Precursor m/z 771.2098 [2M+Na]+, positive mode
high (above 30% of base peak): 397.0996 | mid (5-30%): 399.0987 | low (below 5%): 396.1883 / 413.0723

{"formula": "C19H19FN2O3S", "instrument": "Bruker timsTOF Pro 2", "collision_energy": "stepped 20/40/60 eV", "ccs": "264.0"}
